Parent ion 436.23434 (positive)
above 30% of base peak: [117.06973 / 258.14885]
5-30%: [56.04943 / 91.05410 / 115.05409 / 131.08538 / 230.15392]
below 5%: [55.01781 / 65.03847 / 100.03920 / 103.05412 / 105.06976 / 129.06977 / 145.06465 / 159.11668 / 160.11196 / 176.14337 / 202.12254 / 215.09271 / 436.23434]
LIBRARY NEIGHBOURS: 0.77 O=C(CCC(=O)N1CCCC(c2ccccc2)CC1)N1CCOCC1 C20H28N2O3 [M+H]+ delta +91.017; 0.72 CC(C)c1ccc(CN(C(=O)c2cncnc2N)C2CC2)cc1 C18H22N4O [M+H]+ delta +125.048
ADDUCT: [M+H]+
FORMULA: C24H29N5O3
RDBE: 13
SMILES: Cn1c(=O)n(C)c2nc(NC(=O)CCC(=O)N3CCC(C)(c4ccccc4)CC3)ccc21
NAME: N-{1,3-dimethyl-2-oxo-1H,2H,3H-imidazo[4,5-b]pyridin-5-yl}-4-(4-methyl-4-phenylpiperidin-1-yl)-4-oxobutanamide
INSTRUMENT: Orbitrap ID-X, MSn scans merged into one pseudo-MS2
COLLISION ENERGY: merged NCE 15/20/40/60
